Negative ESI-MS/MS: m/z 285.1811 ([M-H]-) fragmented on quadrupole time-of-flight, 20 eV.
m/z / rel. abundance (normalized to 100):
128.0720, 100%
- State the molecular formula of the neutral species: C14H26N2O4
- Formula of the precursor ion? C14H25N2O4-
- Assign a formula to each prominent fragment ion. 128.0720 C6H10NO2-
- To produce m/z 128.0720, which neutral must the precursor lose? C8H15NO2
- Compound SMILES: CCC(CC)(CNC(=O)N1CCC(C)(C(=O)O)C1)OC
